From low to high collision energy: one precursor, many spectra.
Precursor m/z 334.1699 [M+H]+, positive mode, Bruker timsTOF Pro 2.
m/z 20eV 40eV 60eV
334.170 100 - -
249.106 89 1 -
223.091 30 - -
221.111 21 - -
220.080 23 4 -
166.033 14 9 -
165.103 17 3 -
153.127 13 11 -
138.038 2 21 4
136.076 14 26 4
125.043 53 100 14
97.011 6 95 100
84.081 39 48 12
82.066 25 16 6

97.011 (C5H5S+) becomes the base peak at high energy, while 334.170 (C16H24N5OS+) holds that role at low energy.
Q: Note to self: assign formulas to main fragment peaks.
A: 166.033 C8H8NOS+, 138.038 C7H8NS+, 125.043 C7H9S+, 97.011 C5H5S+, 84.081 C5H10N+, 82.066 C5H8N+
Q: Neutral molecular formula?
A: C16H23N5OS
Q: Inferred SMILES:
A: CCC(NC(=O)c1nnn(C2CCNCC2)c1C)c1cccs1
